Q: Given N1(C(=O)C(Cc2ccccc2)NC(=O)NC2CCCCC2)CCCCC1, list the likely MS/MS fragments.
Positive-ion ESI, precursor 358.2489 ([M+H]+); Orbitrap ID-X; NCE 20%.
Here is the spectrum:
minor: m/z 245.1644 [C15H21N2O+]
intermediate: m/z 86.0960 [C5H12N+]	120.0804 [C8H10N+]	273.1592 [C16H21N2O2+]
dominant: m/z 233.1642 [C14H21N2O+]
